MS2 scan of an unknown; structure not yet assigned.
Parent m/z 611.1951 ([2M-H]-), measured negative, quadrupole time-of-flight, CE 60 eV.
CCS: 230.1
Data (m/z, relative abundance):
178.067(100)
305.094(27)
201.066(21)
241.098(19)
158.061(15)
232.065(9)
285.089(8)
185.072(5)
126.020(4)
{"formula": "C15H15FN2O4", "groups": "carboxylic acid; amide; lactam; benzene ring; aryl fluoride", "smiles": "O=C(NC1(C(=O)O)CC1)c1cc(N2CCCC2=O)ccc1F", "name": "1-[2-fluoro-5-(2-oxopyrrolidin-1-yl)benzamido]cyclopropane-1-carboxylic acid"}
